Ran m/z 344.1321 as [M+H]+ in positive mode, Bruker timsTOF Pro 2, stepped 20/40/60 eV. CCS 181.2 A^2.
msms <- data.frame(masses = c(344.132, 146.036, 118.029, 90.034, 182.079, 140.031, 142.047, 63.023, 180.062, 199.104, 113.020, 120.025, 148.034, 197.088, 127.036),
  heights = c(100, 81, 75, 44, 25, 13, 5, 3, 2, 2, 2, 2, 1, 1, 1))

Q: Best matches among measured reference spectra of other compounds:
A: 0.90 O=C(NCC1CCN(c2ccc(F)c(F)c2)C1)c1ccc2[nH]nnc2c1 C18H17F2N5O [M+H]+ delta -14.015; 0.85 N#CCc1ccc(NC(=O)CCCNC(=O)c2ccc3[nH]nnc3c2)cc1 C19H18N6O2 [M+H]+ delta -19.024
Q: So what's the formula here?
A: C17H15F2N5O
Q: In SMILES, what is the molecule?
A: O=C(NC1CCN(c2ccc(F)cc2F)C1)c1ccc2[nH]nnc2c1
